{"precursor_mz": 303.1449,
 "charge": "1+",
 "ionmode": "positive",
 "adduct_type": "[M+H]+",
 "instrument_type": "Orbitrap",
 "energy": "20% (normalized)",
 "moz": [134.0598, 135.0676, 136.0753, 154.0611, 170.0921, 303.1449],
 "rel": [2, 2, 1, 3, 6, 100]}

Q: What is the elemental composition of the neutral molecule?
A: C15H18N4O3
Q: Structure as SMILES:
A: CCN(N=Cc1ccc(OC)cc1)c1cc(=O)n(C)c(=O)[nH]1
